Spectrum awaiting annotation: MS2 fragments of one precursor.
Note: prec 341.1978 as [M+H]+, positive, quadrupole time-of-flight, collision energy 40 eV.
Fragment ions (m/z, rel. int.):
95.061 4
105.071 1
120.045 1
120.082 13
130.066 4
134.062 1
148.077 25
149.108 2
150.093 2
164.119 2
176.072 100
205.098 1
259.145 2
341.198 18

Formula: C19H24N4O2. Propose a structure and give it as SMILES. n1(C)cc(C2CCCN(C(=O)c3cc(=O)[nH]c4c3CCCC4)C2)cn1. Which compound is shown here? 4-[3-(1-methyl-1H-pyrazol-4-yl)piperidine-1-carbonyl]-1,2,5,6,7,8-hexahydroquinolin-2-one.
